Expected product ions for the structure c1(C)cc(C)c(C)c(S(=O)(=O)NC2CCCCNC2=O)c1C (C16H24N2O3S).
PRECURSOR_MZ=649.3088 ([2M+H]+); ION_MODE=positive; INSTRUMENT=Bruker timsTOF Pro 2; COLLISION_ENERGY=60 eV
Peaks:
mz_values: [191.049, 133.102, 111.092]
intensity_values: [100, 27, 12]
ion: [null, "C10H13+", "C6H11N2+"]
Ion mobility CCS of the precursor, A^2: 250.7
